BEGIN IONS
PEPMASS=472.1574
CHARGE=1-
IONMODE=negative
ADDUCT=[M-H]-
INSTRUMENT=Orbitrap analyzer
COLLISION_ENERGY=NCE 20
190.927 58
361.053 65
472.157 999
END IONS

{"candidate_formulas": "C21H30ClFN3O4P (+0.1 ppm), C20H28F5NO4S (-2.6 ppm), C28H27NO4S (-3.0 ppm), C19H26F6N3O2P (-4.2 ppm), C17H24FN7O8 (-5.0 ppm); 130 CHNOPSFCl formulas within 5 ppm", "formula": "C28H27NO4S", "fragments": "361.053 C21H13O4S-", "class": "Organooxygen compounds / Carbonyl compounds", "groups": "ketone; phenol; tertiary amine; benzene ring; piperidine; thiophene", "name": "raloxifene", "smiles": "O=C(c1ccc(OCCN2CCCCC2)cc1)c1c(-c2ccc(O)cc2)sc2cc(O)ccc12"}
